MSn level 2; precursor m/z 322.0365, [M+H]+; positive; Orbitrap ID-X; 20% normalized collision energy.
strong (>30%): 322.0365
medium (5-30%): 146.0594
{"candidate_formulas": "C13H6F3N5S (-1.2 ppm), C14H8FNO7 (+2.3 ppm), C16H8N3O3P (-3.4 ppm); 43 CHNOPSFCl formulas within 5 ppm", "formula": "C13H6F3N5S", "smiles": "FC(F)(F)c1nnc2sc(-c3ccc4ccccc4n3)nn12", "name": "2-[3-(trifluoromethyl)[1,2,4]triazolo[3,4-b][1,3,4]thiadiazol-6-yl]quinoline"}
